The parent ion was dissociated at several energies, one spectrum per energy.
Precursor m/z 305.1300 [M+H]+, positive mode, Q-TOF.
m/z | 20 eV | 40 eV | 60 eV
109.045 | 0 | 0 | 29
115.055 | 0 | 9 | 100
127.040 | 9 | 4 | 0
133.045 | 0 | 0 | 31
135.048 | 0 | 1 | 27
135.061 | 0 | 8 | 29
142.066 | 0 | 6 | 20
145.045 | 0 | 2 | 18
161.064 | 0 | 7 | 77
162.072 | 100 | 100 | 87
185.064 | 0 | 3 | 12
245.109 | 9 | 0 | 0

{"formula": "C16H17FN2O3", "smiles": "COC(=O)C1CC1C(=O)NCCc1c[nH]c2ccc(F)cc12"}
